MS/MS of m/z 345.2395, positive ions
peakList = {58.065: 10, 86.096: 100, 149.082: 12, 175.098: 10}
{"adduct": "[M+H]+", "candidate_formulas": "C18H28N6O (-0.7 ppm), C23H30F2 (+1.9 ppm), C13H28F4N6 (+3.1 ppm); 9 CHNOPSFCl formulas within 5 ppm", "formula": "C18H28N6O", "fragments": "149.082 C7H9N4+, 86.096 C5H12N+, 58.065 C3H8N+", "smiles": "CCN(CC)CC(=O)NCC1CC(Nc2ncnc3cc(C)[nH]c23)C1", "instrument": "Orbitrap ID-X", "collision_energy": "60% (normalized)"}
